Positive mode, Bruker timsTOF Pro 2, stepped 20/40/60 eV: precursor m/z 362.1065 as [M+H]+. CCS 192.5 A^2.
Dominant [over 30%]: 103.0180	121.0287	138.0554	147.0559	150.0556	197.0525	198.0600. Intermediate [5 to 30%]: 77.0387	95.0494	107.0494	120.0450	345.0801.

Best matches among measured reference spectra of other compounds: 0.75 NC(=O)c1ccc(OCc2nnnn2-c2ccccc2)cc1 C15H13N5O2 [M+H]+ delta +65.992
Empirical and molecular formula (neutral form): C16H13F2N5O3
Substructures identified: amide, benzene ring
In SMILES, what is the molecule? NC(=O)c1ccc(OCc2nnnn2-c2ccc(OC(F)F)cc2)cc1
